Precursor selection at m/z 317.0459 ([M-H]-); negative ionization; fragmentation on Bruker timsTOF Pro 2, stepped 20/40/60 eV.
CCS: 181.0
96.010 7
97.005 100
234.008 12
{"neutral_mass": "318.0520", "candidate_formulas": "C12H15F5S2 (-1.1 ppm), C12H16ClN2O4P (-1.4 ppm), C11H11F5O5 (+1.6 ppm), C14H11ClN4O3 (+3.8 ppm); 90 CHNOPSFCl formulas within 10 ppm", "formula": "C14H11ClN4O3", "fragments": "234.008 C10H5ClN3O2-, 96.010 C4H2NO2-", "groups": "amide, benzene ring, aryl chloride", "smiles": "Cc1cc(C(=O)NCc2nc(-c3ccc(Cl)cc3)no2)on1"}
